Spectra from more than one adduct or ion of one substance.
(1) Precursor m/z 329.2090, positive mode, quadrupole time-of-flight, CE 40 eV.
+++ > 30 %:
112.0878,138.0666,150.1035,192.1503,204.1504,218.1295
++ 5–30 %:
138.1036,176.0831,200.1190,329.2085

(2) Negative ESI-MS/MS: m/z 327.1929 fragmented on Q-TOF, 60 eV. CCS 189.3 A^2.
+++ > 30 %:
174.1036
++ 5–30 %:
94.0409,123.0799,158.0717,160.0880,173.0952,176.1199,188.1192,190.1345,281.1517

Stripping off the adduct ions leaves 328.2017 from 329.2090 as [M+H]+, 328.2002 from 327.1929 as [M-H]-.
Q: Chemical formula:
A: C17H24N6O
Q: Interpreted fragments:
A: from the [M-H]- precursor, 281.1517 C15H17N6-, 190.1345 C11H16N3-, 176.1199 C10H14N3-, 174.1036 C10H12N3-, 158.0717 C9H8N3-
Q: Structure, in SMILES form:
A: CC(C)c1n[nH]c(C2CN(c3nccc(CO)n3)CC2C2CC2)n1
